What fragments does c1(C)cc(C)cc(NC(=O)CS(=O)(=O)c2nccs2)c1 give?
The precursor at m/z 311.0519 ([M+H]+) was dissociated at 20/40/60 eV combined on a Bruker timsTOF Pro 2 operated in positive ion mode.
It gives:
# strong, over 30%
189.9639, 122.0970, 147.9528
# medium, 5 to 30%
293.0421, 83.9910, 105.0706, 145.0892, 107.0736, 311.0527
# weak, up to 5%
126.0015, 106.0681, 86.0067
CCS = 169.4
